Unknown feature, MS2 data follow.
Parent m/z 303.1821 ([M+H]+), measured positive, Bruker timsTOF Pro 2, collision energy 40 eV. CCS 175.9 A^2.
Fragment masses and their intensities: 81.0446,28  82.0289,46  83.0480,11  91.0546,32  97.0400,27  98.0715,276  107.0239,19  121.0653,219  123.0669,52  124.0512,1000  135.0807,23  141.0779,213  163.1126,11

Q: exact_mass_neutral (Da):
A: 302.1743
Q: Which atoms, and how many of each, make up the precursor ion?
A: C16H23N4O2+
Q: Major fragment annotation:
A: 141.0779 C5H9N4O+; 124.0512 C5H6N3O+; 123.0669 C5H7N4+; 121.0653 C8H9O+; 98.0715 C4H8N3+; 91.0546 C7H7+; 82.0289 C4H4NO+
Q: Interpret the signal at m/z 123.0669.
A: C5H7N4+
Q: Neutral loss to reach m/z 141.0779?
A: C11H14O
Q: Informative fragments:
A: 91.0546 = benzyl/tropylium
Q: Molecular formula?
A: C16H22N4O2
Q: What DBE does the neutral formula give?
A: 8
Q: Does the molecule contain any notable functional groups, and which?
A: amide, methoxy, aniline nitrogen, benzene ring, pyrazole
Q: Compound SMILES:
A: COc1cccc(CC(C)(C)NC(=O)c2cnn(C)c2N)c1
